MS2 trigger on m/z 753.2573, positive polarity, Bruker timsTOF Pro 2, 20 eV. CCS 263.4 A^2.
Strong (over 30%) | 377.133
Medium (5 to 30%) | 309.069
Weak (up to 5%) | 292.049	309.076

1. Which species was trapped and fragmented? [2M+H]+
2. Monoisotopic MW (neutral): 376.1257
3. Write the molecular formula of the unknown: C19H21FN2O3S
4. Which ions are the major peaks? 377.133 C19H22FN2O3S+
5. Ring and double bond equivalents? 10
